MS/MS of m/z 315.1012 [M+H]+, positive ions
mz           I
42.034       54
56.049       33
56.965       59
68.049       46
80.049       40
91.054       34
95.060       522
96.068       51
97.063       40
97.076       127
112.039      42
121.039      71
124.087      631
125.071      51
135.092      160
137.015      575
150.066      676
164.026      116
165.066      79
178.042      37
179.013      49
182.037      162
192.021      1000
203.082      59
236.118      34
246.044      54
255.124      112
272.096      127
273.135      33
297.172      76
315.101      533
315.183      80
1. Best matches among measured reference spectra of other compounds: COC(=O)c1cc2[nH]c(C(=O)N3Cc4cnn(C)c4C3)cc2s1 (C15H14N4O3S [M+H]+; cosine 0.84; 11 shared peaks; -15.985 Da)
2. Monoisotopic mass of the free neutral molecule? 314.0934
3. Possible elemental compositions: C13H24ClFOS2 (-0.6 ppm), C9H14F4N6S (+0.8 ppm), C16H15ClN4O (+1.5 ppm); 32 CHNOPSFCl formulas within 5 ppm
4. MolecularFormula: C16H15ClN4O
5. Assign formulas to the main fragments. 192.021 C10H7ClNO+, 164.026 C9H7ClN+, 150.066 C7H8N3O+, 124.087 C6H10N3+, 121.039 C6H5N2O+, 97.076 C5H9N2+, 95.060 C5H7N2+, 42.034 C2H4N+
6. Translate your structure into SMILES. c1c(Cl)cc(C)c2[nH]c(C(=O)N3Cc4cnn(C)c4C3)cc12
7. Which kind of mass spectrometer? Orbitrap ID-X
8. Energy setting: merged NCE 20/30/60
